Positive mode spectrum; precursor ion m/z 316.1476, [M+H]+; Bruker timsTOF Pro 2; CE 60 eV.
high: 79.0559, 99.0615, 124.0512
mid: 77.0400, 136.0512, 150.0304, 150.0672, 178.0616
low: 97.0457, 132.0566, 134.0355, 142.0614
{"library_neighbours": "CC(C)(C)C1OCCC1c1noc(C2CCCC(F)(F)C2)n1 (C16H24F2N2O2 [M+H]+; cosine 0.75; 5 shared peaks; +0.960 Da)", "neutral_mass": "315.1394", "candidate_formulas": "C14H19F2N3O3 (+2.8 ppm), C11H26ClN3O3S (+6.3 ppm), C9H22FN5O4S (+8.5 ppm); 34 CHNOPSFCl formulas within 10 ppm", "formula": "C14H19F2N3O3", "smiles": "CCOC(=O)c1cn(C)nc1NC(=O)C1CCC(F)(F)CC1"}
